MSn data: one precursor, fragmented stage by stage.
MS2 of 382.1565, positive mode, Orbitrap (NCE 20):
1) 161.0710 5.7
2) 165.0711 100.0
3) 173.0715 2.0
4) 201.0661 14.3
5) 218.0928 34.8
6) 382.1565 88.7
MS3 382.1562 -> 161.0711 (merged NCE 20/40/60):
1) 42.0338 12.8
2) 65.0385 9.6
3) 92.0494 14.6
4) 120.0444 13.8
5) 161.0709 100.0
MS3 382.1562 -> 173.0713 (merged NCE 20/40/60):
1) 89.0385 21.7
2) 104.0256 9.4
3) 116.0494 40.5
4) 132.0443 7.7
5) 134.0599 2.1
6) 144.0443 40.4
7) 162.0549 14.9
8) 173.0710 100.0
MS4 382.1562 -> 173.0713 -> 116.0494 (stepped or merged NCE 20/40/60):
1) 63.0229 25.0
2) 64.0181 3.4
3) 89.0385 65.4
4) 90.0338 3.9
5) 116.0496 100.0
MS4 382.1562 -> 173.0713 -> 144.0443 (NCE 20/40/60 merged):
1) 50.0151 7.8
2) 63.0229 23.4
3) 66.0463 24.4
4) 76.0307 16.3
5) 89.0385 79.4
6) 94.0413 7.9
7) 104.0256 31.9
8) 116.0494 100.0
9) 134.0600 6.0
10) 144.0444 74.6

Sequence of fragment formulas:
C21H21FN3O3+ -(C12H12FNO2)-> C9H9N2O+
C21H21FN3O3+ -(C11H12FNO2)-> C10H9N2O+ -(C2H3NO)-> C8H6N+
C21H21FN3O3+ -(C11H12FNO2)-> C10H9N2O+ -(CH3N)-> C9H6NO+
{"adduct": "[M+H]+", "formula": "C21H20FN3O3", "smiles": "COc1cc2c(cc1F)CCC2NC(=O)Cn1c(C)nc2ccccc2c1=O"}
